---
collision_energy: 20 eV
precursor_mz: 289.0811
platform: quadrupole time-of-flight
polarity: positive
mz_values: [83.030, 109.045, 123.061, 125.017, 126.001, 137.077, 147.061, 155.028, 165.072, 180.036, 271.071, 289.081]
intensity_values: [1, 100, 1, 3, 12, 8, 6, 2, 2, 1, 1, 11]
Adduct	[M+H]+
Formula	C15H13FN2OS
Smiles	C#CCN(Cc1ccc(F)cc1)C(=O)c1csc(C)n1
